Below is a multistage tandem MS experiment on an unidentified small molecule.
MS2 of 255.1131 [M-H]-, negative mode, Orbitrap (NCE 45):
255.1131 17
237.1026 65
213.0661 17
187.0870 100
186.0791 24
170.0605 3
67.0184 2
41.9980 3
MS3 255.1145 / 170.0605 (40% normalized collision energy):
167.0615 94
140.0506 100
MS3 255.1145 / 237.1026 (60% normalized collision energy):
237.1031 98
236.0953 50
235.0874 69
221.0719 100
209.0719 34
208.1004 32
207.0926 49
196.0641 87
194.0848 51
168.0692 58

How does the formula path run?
C15H15N2O2-, minus C4H7NO gives C11H8NO-
C15H15N2O2-, minus H2O gives C15H13N2O-
Formula: C15H16N2O2
Smiles: Cc1cc2[nH]c(=O)cc(C)c2cc1NC(=O)C1CC1
